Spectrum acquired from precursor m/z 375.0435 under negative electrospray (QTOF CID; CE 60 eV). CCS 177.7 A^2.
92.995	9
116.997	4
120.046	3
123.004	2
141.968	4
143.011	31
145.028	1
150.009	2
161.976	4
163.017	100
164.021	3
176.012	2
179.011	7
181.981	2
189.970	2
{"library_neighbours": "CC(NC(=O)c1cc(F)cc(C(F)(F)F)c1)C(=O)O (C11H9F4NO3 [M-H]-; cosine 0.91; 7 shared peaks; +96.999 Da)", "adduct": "[M-H]-", "candidate_formulas": "C15H12F4N2O3S (+0.8 ppm), C13H14F5O5P (+2.3 ppm), C10H16ClF3N6S2 (-2.9 ppm), C16H15ClF2O6 (-4.6 ppm), C18H8F4N2O3 (+9.8 ppm); 190 CHNOPSFCl formulas within 10 ppm", "formula": "C15H12F4N2O3S", "rdbe": "9", "groups": "amide; sulfonamide; benzene ring; trifluoromethyl; aryl fluoride", "smiles": "NC(=O)c1ccc(CNS(=O)(=O)c2ccc(F)c(C(F)(F)F)c2)cc1", "name": "4-{[4-fluoro-3-(trifluoromethyl)benzenesulfonamido]methyl}benzamide"}
